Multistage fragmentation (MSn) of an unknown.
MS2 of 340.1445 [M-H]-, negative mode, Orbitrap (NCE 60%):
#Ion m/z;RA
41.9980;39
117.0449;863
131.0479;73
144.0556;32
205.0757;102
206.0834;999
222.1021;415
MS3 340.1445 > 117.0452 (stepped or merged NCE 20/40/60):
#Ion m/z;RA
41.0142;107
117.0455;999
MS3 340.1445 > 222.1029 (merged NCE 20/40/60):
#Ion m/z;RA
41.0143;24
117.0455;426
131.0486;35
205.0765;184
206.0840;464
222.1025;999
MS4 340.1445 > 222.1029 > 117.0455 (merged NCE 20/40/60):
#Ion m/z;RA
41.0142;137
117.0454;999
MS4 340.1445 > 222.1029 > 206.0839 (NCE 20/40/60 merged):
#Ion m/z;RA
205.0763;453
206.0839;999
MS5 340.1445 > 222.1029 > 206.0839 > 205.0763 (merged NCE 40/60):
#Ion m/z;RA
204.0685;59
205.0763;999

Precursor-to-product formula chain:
C22H18N3O- -(C15H13NO)-> C7H5N2-
C22H18N3O- -(C8H6O)-> C14H12N3- -(C7H7N)-> C7H5N2-
C22H18N3O- -(C8H6O)-> C14H12N3- -(H2N)-> C14H10N2- -(H)-> C14H9N2-
FORMULA: C22H19N3O
SMILES: O=C(Cc1ccccc1)NC(c1ccccc1)c1nc2ccccc2[nH]1
NAME: N-[1H-benzimidazol-2-yl(phenyl)methyl]-2-phenylacetamide
